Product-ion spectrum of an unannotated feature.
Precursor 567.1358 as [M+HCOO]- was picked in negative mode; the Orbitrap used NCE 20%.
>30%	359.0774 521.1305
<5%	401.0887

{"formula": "C24H26O13", "smiles": "COc1cc(-c2coc3cc(OC4OC(CO)C(O)C(O)C4O)c(OC)c(O)c3c2=O)cc(O)c1OC", "name": "Iridin", "reported_from": "Iris domestica, Iris tectorum, Iris pseudopumila, Iris pseudacorus and 9 more"}
